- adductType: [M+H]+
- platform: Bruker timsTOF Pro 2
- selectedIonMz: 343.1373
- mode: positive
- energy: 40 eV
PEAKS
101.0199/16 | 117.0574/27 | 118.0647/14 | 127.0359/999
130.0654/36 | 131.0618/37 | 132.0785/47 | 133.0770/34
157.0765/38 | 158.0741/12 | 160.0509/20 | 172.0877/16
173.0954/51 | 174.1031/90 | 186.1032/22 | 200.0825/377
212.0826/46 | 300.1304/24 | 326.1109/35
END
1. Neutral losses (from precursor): H3N (ammonia) to 326.1109
2. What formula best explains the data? C18H16F2N4O
3. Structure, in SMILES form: Cc1cc(NC(=O)NCc2ccc(F)cc2F)nn1-c1ccccc1
4. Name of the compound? 1-[(2,4-difluorophenyl)methyl]-3-(5-methyl-1-phenyl-1H-pyrazol-3-yl)urea
